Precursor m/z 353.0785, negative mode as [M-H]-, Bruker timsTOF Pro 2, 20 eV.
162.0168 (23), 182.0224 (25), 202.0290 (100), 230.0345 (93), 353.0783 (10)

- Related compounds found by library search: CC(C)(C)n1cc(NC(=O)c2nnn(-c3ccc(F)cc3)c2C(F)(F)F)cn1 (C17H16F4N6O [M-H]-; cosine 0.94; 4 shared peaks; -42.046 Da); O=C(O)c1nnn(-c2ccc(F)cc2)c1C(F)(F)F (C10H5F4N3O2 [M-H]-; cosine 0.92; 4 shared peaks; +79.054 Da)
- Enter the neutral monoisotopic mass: 354.0852
- Which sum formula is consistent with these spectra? C14H10F4N6O
- Give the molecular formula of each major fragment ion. 230.0345 C9H4F4N3-
- Tentative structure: n1(C)cc(NC(=O)c2nnn(-c3ccc(F)cc3)c2C(F)(F)F)cn1
